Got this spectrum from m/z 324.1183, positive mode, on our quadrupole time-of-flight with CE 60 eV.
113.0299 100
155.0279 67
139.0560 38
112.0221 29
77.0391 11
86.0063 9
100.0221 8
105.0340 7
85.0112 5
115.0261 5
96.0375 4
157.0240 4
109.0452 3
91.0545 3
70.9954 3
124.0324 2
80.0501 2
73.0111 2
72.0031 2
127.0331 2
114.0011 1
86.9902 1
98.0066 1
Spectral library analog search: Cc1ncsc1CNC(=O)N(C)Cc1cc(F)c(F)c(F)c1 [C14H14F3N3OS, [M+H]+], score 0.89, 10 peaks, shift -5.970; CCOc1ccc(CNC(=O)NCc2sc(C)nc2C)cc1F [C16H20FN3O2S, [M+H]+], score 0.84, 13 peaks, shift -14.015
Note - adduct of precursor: [M+H]+
Which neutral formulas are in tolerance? C10H21F4N3S2 (-0.9 ppm), C15H18FN3O2S (+2.0 ppm), C13H23FNO3PS (-3.1 ppm), C15H13N7O2 (-6.3 ppm), C12H22FN3O2S2 (-8.4 ppm); 54 CHNOPSFCl formulas within 10 ppm
Which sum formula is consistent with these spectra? C15H18FN3O2S
Contained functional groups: methoxy; urea; benzene ring; thiazole; aryl fluoride
SMILES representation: C(NC(=O)N(C)Cc1ccc(OC)c(F)c1)c1scnc1C
